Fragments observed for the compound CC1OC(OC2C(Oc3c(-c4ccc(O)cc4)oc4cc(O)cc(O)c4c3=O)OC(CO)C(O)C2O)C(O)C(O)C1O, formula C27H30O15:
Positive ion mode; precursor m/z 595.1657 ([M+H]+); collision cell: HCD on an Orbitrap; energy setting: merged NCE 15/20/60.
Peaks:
71.049 56
85.028 85
129.054 39
147.065 24
287.055 999
449.108 72
